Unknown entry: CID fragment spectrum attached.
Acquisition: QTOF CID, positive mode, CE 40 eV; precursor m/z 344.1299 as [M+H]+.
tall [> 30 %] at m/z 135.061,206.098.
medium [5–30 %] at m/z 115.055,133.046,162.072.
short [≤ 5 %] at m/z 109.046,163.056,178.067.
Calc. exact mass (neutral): 343.1220
Write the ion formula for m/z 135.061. C9H8F+
What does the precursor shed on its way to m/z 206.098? C7H6O3
Diagnostic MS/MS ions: 109.046 = fluorobenzyl
Formula: C19H18FNO4
Anyone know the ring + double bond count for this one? 11
Tentative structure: O=C(NCCOc1ccc2c(c1)OCO2)C1(c2ccc(F)cc2)CC1
